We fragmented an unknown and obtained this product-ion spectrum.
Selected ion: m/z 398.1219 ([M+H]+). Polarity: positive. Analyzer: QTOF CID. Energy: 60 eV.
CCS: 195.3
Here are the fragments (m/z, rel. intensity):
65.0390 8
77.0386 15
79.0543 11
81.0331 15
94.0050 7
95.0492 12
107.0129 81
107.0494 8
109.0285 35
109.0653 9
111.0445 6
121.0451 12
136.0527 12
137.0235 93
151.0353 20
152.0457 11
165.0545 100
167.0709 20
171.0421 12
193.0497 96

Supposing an [M+H]+ ion, M works out to 398.1219 - 1.0073 = 397.1146 Da.
Accurate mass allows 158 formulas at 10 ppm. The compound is C19H18F3NO5 (+2.3 ppm, 10 rings plus double bonds).
Fragments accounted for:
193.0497 C10H9O4+, loss of C9H10F3NO
165.0545 C9H9O3+, loss of C10H10F3NO2
151.0353 C9H5F2+, loss of C10H14FNO5
137.0235 C7H5O3+, loss of C12H14F3NO2
109.0285 C6H5O2+, loss of C13H14F3NO3
107.0129 C6H3O2+, loss of C13H16F3NO3
77.0386 C6H5+, loss of C13H14F3NO5; phenyl
Compound: c1(C(F)(F)F)ccc(C(CO)NC(=O)c2cc(OC)c3c(c2)OCCO3)cc1; Formula: C19H18F3NO5
